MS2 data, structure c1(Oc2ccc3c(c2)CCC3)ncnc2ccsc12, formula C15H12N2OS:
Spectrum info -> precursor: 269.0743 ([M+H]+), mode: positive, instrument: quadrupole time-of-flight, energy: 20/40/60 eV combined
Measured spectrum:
DOMINANT, above 30% of base peak: 126.0012 269.0754 [C15H13N2OS+] | INTERMEDIATE, 5-30%: 70.9953 91.0545 [C7H7+] 98.0062 115.0546 [C9H7+] 117.0702 [C9H9+] 144.0811 | MINOR, below 5%: 153.0122 [C6H5N2OS+]
